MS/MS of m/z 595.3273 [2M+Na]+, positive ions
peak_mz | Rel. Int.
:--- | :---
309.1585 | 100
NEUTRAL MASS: 286.1681
FORMULA: C17H22N2O2
INSTRUMENT: Bruker timsTOF Pro 2
COLLISION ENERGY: 20 eV
CCS: 230.8
